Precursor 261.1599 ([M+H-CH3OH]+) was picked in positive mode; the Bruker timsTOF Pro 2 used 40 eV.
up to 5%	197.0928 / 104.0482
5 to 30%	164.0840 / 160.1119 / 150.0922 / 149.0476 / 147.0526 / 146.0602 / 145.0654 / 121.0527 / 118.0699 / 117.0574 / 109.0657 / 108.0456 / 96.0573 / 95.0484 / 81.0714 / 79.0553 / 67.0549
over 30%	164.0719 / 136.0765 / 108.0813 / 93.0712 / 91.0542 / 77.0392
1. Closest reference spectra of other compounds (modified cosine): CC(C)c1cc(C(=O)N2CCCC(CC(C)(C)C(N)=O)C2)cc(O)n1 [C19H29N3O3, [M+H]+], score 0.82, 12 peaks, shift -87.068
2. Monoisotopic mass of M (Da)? 292.1787
3. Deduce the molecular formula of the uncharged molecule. C16H24N2O3
4. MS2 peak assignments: 164.0719 C9H10NO2+, 136.0765 C8H10NO+, 93.0712 C7H9+
5. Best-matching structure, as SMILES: COC(C)(CNC(=O)c1cc(O)nc(C(C)C)c1)C1CC1
